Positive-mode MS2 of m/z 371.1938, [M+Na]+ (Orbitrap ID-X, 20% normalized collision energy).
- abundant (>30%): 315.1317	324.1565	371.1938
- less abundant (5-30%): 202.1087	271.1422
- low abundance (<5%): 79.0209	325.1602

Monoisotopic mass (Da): 348.2049
Which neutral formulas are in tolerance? C19H28N2O4 (-0.9 ppm), C14H29ClN6O2 (+1.5 ppm), C12H25F5N6 (-4.3 ppm); 16 CHNOPSFCl formulas within 5 ppm
Provide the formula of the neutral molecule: C19H28N2O4
Fragmentation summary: 315.1317 C15H20N2NaO4+, 271.1422 C14H20N2NaO2+
Which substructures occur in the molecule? carbamate, benzene ring
Structure, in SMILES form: CC(C)(C)OC(=O)NC1CCCC(NC(=O)OCc2ccccc2)C1
